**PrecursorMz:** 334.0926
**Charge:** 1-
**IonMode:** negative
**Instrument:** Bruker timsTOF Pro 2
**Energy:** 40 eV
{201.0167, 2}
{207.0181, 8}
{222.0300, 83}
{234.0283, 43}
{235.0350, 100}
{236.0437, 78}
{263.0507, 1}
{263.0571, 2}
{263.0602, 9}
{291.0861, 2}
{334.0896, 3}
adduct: [M-H]-
formula: C15H12F3N5O
fragments: 236.0437 C11H5F3N3-, 234.0283 C11H3F3N3-, 222.0300 C10H3F3N3-, 207.0181 C10H2F3N2-
groups: amide; secondary amine; nitrile; benzene ring; pyridine; piperazine; aryl fluoride
smiles: N#Cc1cnc2c(F)c(F)c(F)cc2c1N1CCNC(C(N)=O)C1
